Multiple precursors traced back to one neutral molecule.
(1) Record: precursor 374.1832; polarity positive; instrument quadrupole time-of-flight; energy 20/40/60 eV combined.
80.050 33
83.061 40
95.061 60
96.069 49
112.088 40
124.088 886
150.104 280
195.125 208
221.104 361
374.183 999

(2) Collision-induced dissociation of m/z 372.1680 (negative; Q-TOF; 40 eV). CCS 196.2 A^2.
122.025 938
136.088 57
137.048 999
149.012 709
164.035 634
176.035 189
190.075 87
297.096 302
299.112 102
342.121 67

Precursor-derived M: 373.1759 from 374.1832 as [M+H]+; 373.1753 from 372.1680 as [M-H]-.
{"formula": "C18H23N5O4", "fragments": "from the [M-H]- precursor, 342.121 C16H16N5O4-, 299.112 C15H15N4O3-, 190.075 C8H8N5O-, 176.035 C9H6NO3-, 164.035 C8H6NO3-", "smiles": "COc1ccc(NC(=O)NC2CCN(c3cc(C)nn3C)C2=O)cc1OC"}
